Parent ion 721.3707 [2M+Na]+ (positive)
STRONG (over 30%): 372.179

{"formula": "C20H23N5O", "rdbe": "12", "instrument": "Bruker timsTOF Pro 2", "collision_energy": "40 eV", "ccs": "277.5"}
